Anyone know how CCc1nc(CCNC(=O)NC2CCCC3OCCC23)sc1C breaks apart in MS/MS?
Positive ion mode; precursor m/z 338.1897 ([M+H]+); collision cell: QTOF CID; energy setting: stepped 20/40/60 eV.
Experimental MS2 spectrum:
**+++ (above 30% of base peak)** 154.070 [C8H12NS+] 197.076 [C9H13N2OS+]
**++ (5-30%)** 139.046 [C7H9NS+] 141.062 [C7H11NS+] 142.070 [C7H12NS+] 171.096 [C8H15N2S+] 338.190 [C17H28N3O2S+]
**+ (below 5%)** 127.046 [C6H9NS+] 142.124 [C8H16NO+]
CCS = 184.7
